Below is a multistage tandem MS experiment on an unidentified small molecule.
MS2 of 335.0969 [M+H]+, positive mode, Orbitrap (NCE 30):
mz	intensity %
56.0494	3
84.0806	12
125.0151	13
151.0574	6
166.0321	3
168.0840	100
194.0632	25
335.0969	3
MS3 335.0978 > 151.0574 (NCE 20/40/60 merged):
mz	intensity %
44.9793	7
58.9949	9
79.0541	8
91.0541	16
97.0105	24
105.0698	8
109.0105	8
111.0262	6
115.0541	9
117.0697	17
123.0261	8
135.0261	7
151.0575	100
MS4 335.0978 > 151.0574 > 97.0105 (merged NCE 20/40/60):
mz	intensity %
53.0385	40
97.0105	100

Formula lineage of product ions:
C17H20ClN2OS+ -(C8H9ClN2O)-> C9H11S+ -(C4H6)-> C5H5S+
Formula: C17H19ClN2OS
Smiles: O=C(NCc1ccc(Cl)cc1)N1CCC(c2ccsc2)CC1
